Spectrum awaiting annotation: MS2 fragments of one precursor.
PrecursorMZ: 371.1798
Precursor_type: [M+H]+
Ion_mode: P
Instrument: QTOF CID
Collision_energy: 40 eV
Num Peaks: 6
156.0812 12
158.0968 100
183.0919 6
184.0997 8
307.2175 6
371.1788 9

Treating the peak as [M+H]+ leaves a neutral of 371.1798 - 1.0073 = 370.1725 Da.
There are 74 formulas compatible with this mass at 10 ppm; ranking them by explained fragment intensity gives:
C12H28FN6O2PS +2.5 ppm, 100%
C21H26N2O2S +2.8 ppm, 100%
C19H20F2N6 +2.1 ppm, 96%
Tie-break: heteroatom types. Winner C21H26N2O2S (+2.8 ppm, RDBE 10); runner-up C12H28FN6O2PS needs more element kinds.
Assign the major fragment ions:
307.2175 C21H27N2+, loss of sulfur dioxide (O2S)
184.0997 C12H12N2+, loss of C9H15O2S
183.0919 C12H11N2+, loss of C9H16O2S
158.0968 C11H12N+, loss of C10H15NO2S
156.0812 C11H10N+, loss of C10H17NO2S
Formula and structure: C21H26N2O2S; C1CC23CS(=O)(=O)N(Cc4cnc5ccc(C)cc5c4)C2CC1C3(C)C
